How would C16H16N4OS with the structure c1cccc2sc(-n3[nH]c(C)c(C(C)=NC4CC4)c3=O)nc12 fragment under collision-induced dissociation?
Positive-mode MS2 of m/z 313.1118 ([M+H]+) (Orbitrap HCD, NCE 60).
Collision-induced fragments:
>30%: [187.032 / 201.048 / 256.054 [C13H10N3OS+]]
5-30%: [136.021 [C7H6NS+] / 149.017 / 175.033 / 211.032 / 228.059]
